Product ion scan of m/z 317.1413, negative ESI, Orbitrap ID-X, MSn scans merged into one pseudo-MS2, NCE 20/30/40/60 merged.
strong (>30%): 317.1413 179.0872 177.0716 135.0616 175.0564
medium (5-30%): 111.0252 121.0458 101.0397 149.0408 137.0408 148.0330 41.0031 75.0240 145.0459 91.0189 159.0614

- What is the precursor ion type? [M-H]-
- Composition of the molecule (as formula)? C16H19FN4O2
- Does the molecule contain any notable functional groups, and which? amide, benzene ring, aryl fluoride
- Any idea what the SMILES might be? CCn1cnnc1NC(=O)C1(c2cccc(F)c2)CCOCC1
